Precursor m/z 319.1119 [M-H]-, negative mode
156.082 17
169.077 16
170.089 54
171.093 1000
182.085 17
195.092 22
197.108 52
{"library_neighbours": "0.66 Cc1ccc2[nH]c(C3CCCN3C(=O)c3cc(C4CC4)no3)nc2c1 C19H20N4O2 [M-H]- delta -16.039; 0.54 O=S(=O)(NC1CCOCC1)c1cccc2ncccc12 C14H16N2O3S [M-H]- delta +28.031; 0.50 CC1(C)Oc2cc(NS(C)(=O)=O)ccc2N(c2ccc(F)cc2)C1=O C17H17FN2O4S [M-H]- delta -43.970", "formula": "C16H20N2O3S", "smiles": "CCS(=O)CCNc1c(C(=O)O)cnc2c(C)c(C)ccc12", "name": "4-{[2-(ethanesulfinyl)ethyl]amino}-7,8-dimethylquinoline-3-carboxylic acid", "instrument": "Bruker timsTOF Pro 2", "collision_energy": "40 eV", "ccs": "189.5"}
